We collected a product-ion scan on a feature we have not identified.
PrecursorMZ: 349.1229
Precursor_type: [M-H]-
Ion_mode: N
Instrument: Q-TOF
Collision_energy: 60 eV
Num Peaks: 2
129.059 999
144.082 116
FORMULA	C17H22N2O4S
GROUPS	carboxylic acid; sulfonamide; benzene ring; indole; piperidine
SMILES	Cc1c(S(=O)(=O)N2CCCC(C)C2C(=O)O)c2ccccc2n1C
